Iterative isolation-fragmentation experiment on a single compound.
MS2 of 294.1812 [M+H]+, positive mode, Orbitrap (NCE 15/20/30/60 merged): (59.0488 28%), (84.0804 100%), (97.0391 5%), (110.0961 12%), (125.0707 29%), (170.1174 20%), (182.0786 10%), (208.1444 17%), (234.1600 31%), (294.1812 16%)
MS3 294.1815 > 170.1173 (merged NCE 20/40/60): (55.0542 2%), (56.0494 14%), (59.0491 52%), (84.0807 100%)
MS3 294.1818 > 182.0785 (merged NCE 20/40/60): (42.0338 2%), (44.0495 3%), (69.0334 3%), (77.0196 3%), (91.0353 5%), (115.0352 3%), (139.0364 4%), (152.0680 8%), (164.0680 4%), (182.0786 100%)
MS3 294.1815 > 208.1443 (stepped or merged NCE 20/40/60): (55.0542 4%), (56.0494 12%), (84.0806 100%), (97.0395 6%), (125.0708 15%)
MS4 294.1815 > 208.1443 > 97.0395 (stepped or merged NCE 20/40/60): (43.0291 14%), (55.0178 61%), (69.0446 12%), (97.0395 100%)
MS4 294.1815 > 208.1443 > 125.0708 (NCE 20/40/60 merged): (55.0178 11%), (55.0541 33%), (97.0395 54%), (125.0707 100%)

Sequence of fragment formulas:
C15H24N3O3+ -(C6H8N2O)-> C9H16NO2+
C15H24N3O3+ -(C4H6O2)-> C11H18N3O+ -(C7H13N)-> C4H5N2O+
C15H24N3O3+ -(C4H6O2)-> C11H18N3O+ -(C5H9N)-> C6H9N2O+
Q: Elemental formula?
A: C15H23N3O3
Q: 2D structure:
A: CC(OC)C(=O)N1CCCCC1c1nnc(C2CCC2)o1
